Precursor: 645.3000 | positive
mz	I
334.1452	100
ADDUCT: [2M+Na]+
FORMULA: C16H25NO3S
FRAGMENTS: 334.1452 C16H25NNaO3S+
INSTRUMENT: Bruker timsTOF Pro 2
COLLISION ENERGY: 20 eV
CCS: 250.4
